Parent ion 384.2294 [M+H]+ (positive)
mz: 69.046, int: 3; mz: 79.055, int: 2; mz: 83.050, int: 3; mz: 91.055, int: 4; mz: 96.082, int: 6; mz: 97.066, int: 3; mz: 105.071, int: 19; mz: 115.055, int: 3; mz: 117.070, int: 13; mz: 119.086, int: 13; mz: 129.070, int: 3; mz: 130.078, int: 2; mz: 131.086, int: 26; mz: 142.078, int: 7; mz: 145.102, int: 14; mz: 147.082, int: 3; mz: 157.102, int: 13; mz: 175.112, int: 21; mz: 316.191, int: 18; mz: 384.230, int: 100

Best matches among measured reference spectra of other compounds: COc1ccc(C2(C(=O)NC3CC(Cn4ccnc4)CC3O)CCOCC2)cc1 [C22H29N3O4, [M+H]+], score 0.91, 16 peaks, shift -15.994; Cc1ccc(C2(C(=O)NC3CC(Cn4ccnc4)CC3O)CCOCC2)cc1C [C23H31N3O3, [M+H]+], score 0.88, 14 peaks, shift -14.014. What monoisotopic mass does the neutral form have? 383.2209. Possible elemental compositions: C16H31F2N3O5 (-2.8 ppm), C22H29N3O3 (+3.2 ppm), C11H29N9O6 (-5.1 ppm), C17H30ClN7O (+5.4 ppm); 46 CHNOPSFCl formulas within 10 ppm. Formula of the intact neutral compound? C22H29N3O3. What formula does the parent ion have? C22H30N3O3+. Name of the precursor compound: rac-N-[(1R,2R)-2-hydroxy-4-[(1H-imidazol-1-yl)methyl]cyclopentyl]-4-(2-methylphenyl)oxane-4-carboxamide. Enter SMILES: N(C(=O)C1(c2ccccc2C)CCOCC1)C1CC(Cn2ccnc2)CC1O. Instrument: Bruker timsTOF Pro 2. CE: stepped 20/40/60 eV. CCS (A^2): 190.3.
